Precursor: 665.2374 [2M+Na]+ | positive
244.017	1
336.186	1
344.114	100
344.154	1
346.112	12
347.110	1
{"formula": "C16H20ClN3O2", "smiles": "CC1CN(C(=O)C2CCN(c3cccc(Cl)c3)C2=O)CCN1", "instrument": "Bruker timsTOF Pro 2", "collision_energy": "60 eV", "ccs": "250.2"}
